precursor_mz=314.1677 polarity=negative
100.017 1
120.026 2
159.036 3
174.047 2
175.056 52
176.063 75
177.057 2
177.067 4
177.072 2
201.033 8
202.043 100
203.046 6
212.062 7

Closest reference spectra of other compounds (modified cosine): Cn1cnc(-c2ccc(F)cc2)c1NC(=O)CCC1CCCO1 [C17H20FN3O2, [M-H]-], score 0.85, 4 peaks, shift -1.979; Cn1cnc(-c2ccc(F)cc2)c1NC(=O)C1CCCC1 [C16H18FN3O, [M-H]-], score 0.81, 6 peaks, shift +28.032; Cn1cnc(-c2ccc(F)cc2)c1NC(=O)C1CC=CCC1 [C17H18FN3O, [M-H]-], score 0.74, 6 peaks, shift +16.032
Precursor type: [M-H]-
What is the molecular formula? C18H22FN3O
Resolved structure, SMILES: Cn1cnc(-c2ccc(F)cc2)c1NC(=O)CCC1CCCC1
MS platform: Bruker timsTOF Pro 2
Which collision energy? 60 eV
CCS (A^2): 178.7
